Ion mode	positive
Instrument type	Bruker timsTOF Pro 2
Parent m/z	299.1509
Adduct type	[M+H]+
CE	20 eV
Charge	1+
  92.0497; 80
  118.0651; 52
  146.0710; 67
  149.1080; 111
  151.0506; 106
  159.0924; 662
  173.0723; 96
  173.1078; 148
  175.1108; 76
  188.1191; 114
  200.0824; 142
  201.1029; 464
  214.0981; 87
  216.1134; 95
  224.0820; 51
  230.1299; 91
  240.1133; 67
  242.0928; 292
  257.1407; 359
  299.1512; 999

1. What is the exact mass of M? 298.1430
2. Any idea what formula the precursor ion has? C16H19N4O2+
3. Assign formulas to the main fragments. 257.1407 C14H17N4O+; 201.1029 C12H13N2O+; 159.0924 C10H11N2+
4. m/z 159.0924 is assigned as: C10H11N2+
5. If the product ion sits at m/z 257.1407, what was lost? C2H2O
6. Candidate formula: C16H18N4O2
7. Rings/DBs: 10
8. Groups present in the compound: lactam, secondary amine, pyridine
9. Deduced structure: O=C1CC(NCc2ccon2)C(c2cccnc2)N1C1CC1
